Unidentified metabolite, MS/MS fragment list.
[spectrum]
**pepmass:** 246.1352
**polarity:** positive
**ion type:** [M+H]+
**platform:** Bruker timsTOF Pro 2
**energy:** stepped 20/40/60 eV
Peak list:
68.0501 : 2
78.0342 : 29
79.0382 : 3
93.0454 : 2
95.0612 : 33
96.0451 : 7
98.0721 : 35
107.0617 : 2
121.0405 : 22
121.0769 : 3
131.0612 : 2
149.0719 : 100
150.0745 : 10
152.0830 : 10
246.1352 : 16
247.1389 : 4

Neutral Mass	245.1277
Precursor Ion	C12H16N5O+
Fragments	149.0719 C8H9N2O+, 98.0721 C4H8N3+, 95.0612 C5H7N2+
Formula	C12H15N5O
Groups	amide; pyridine
Smiles	Cc1nc(C)n(CCC(=O)Nc2cccnc2)n1
